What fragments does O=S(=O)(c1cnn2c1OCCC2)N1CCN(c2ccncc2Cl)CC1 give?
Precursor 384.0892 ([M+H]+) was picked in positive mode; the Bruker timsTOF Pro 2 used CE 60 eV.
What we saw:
250.074;0.24
155.038;0.46
141.022;1.00
127.019;0.27
121.076;0.28
119.061;0.28
113.003;0.22
CCS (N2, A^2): 186.3
